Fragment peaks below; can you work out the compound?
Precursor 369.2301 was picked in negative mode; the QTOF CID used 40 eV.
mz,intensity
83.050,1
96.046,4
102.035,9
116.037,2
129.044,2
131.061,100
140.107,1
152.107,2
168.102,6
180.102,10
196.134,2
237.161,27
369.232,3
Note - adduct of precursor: [M-H]-
Neutral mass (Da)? 370.2369
Looking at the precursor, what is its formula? C21H29N4O2-
Which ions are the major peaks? 237.161 C13H21N2O2-, 180.102 C10H14NO2-, 168.102 C9H14NO2-, 131.061 C8H7N2-, 102.035 C7H4N-
What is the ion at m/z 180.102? C10H14NO2-
The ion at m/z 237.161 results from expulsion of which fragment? C8H8N2
Q: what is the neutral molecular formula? C21H30N4O2
Note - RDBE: 9
Can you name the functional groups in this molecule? amide; lactam; benzene ring; imidazole
State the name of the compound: N-[2-(1-methyl-1H-1,3-benzodiazol-2-yl)propan-2-yl]-5-oxo-1-(pentan-3-yl)pyrrolidine-3-carboxamide
Can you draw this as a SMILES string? CCC(CC)N1CC(C(=O)NC(C)(C)c2nc3ccccc3n2C)CC1=O
